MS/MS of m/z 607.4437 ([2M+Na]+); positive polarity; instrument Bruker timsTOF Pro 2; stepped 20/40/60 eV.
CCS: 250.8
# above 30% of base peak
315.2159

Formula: C16H28N4O
